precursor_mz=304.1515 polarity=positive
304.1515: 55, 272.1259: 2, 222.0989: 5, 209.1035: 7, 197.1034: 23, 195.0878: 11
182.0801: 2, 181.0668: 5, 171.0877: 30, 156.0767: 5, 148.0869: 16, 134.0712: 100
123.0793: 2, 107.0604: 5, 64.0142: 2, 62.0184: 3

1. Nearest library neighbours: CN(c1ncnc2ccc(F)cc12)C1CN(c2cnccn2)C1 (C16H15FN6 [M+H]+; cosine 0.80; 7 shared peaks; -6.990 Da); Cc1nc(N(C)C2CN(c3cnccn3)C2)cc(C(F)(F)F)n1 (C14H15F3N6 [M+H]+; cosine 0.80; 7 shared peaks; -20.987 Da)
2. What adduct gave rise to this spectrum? [M+H]+
3. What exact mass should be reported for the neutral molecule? 303.1444
4. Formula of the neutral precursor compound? C13H17N7O2
5. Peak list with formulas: 197.1034 C8H13N4O2+; 171.0877 C6H11N4O2+; 134.0712 C7H8N3+
6. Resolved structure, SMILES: COc1nc(OC)nc(N(C)C2CN(c3cnccn3)C2)n1
7. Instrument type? Orbitrap ID-X
8. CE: 30% (normalized)
